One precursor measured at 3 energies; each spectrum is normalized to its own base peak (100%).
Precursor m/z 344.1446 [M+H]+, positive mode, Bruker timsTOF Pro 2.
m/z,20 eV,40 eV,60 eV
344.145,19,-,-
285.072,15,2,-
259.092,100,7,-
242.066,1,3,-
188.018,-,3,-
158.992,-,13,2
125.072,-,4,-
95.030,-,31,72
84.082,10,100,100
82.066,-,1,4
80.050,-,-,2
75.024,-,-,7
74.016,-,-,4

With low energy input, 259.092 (C11H16FN2O2S+) is the prominent product ion; with high energy input, 84.082 (C5H10N+) is.
{"formula": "C15H22FN3O3S", "smiles": "CC(C)NC(=O)N1CCCC(NS(=O)(=O)c2cccc(F)c2)C1"}
